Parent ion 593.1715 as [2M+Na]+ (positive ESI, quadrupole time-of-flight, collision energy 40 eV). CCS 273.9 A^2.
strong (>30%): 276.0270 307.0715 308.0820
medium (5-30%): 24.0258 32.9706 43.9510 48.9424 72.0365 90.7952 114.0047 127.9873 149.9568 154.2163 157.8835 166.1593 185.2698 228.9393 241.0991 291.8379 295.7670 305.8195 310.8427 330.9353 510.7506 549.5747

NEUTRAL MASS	285.0914
FORMULA	C15H12FN3O2
RDBE	11
GROUPS	amide; nitrile; benzene ring; pyridine; aryl fluoride
SMILES	Cc1ccn(CC(=O)Nc2ccccc2F)c(=O)c1C#N
NAME	2-(3-cyano-4-methyl-2-oxo-1,2-dihydropyridin-1-yl)-N-(2-fluorophenyl)acetamide
